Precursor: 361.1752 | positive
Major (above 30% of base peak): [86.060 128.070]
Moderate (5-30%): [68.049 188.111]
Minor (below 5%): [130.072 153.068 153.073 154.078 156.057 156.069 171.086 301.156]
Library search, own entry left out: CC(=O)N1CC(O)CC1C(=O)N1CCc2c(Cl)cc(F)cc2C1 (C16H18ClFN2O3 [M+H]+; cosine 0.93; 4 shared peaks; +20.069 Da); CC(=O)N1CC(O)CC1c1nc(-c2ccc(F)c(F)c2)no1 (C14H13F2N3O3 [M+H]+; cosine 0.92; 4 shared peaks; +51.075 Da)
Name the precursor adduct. [M+Na]+
Possible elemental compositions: C10H24ClFN10 (+0.5 ppm), C18H22N6O (+1.4 ppm), C17H32ClFOS (+4.0 ppm); 37 CHNOPSFCl formulas within 10 ppm
Proposed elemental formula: C18H22N6O
Identify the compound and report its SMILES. CCc1nc2n(n1)CCCC2NC(=O)NC(C)c1cccc(C#N)c1
Instrument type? Bruker timsTOF Pro 2
CE: 40 eV
CCS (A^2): 185.2
